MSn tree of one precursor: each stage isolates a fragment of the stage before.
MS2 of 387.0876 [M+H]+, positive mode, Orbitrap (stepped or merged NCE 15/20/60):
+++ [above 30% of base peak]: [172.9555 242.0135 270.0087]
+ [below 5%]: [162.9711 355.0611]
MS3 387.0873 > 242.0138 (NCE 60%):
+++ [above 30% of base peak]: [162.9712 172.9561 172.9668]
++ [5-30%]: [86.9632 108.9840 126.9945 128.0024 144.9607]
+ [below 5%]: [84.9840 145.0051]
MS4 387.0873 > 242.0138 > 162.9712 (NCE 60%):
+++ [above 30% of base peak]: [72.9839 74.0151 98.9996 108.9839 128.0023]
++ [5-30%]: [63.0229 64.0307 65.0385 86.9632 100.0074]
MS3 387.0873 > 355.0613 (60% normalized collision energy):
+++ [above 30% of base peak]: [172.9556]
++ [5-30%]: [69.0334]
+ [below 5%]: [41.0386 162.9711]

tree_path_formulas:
C17H21Cl2N2O4+ -(C6H11NO3)-> C11H10Cl2NO+
C17H21Cl2N2O4+ -(CH4O)-> C16H17Cl2N2O3+
Candidate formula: C17H20Cl2N2O4. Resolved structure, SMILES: COC(=O)C(C)CNC(=O)C1CCCN1C(=O)c1cc(Cl)cc(Cl)c1.
